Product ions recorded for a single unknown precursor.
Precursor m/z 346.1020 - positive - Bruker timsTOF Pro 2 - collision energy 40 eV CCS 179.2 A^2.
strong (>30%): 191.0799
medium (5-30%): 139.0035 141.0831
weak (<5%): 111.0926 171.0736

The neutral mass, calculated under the [M+H]+ assumption, is 346.1020 - 1.0073 = 345.0947 Da.
formula_candidates=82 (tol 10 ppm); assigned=C14H14F3N3O4; error=+3.1 ppm; rdbe=8
Candidate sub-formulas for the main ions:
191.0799 C8H10F3N2+, loss of C6H5NO4
139.0035 C6H3O4+, loss of C8H12F3N3
The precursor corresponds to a C14H14F3N3O4 species with structure Cc1nn(C)c(C)c1C(NC(=O)c1cc(C(=O)O)co1)C(F)(F)F.
